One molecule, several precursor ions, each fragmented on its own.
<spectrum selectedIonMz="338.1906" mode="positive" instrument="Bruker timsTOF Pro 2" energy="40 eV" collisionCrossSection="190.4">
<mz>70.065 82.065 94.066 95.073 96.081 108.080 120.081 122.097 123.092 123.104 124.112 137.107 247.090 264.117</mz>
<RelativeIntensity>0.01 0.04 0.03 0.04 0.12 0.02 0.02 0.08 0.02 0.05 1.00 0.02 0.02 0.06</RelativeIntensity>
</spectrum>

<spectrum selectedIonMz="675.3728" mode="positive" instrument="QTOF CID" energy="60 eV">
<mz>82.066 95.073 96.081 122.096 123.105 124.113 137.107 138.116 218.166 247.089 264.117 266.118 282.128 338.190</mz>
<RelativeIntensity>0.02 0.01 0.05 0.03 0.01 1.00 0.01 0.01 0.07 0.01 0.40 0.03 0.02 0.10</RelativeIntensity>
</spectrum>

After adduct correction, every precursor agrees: 337.1833 from 338.1906 as [M+H]+, 337.1828 from 675.3728 as [2M+H]+.
Which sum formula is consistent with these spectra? C17H27N3O2S. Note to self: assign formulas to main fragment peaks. from the [M+H]+ precursor, 264.117 C13H18N3OS+; 124.112 C8H14N+; 123.104 C8H13N+; 122.097 C8H12N+; 96.081 C6H10N+. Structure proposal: C1CN(CC=C)CCC1Nc1ccc(S(=O)(=O)C(C)(C)C)nc1. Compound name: 6-(2-methylpropane-2-sulfonyl)-N-[1-(prop-2-en-1-yl)piperidin-4-yl]pyridin-3-amine.
